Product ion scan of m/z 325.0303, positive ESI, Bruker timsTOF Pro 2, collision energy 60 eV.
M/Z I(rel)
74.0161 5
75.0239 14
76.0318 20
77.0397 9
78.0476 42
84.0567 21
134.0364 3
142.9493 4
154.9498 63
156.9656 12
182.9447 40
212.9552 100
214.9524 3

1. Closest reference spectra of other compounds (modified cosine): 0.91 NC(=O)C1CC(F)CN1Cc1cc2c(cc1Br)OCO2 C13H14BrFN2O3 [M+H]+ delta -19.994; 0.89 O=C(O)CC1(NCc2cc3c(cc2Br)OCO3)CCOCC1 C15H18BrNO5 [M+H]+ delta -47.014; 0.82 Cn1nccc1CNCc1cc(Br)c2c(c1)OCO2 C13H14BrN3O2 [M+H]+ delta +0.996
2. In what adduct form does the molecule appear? [M+H]+
3. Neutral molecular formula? C12H13BrN4O2
4. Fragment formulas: 212.9552 C8H6BrO2+; 182.9447 C7H4BrO+; 154.9498 C6H4Br+; 84.0567 C3H6N3+; 78.0476 C6H6+
5. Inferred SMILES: Cn1cnnc1CNCc1cc(Br)c2c(c1)OCO2
